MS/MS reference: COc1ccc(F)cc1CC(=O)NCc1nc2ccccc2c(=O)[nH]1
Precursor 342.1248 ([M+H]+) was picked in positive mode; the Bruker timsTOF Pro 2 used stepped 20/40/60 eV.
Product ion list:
{"peakList": {"83.029": 7,"109.045": 57,"111.061": 7,"129.045": 9,"130.029": 7,"132.045": 10,"139.056": 46,"147.056": 36,"159.056": 15,"176.082": 100,"324.114": 8,"342.125": 44}}
Ion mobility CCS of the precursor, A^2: 178.7
